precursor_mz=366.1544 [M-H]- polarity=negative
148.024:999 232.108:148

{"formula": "C17H20F3N5O", "groups": "urea; pyridine; imidazole; trifluoromethyl", "smiles": "Cc1cc(NC(=O)N(C)CC2CCc3nc(C(F)(F)F)cn3C2)ccn1", "instrument": "Bruker timsTOF Pro 2", "collision_energy": "60 eV", "ccs": "199.0"}
